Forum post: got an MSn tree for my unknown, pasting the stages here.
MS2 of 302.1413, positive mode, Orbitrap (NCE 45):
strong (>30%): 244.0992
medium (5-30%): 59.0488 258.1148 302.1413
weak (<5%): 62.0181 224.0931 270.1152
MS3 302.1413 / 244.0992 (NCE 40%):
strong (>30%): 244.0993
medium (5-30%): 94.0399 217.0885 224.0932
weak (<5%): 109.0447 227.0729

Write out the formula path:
C15H17FN5O+, minus C3H6O gives C12H11FN5+
Q: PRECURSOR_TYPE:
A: [M+H]+
Q: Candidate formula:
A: C15H16FN5O
Q: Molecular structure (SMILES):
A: N(c1cc(F)ccc1C)c1ncnc2c1ncn2CCOC
